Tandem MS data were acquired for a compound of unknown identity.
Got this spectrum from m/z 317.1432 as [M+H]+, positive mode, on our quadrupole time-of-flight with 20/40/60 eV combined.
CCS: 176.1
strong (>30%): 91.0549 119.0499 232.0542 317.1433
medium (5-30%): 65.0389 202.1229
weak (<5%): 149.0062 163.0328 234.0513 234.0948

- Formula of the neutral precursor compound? C16H20N4OS
- 2D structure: Cc1nsc(NCc2cccc(C(=O)N3CCCCC3)c2)n1
- What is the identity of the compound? 3-methyl-N-{[3-(piperidine-1-carbonyl)phenyl]methyl}-1,2,4-thiadiazol-5-amine
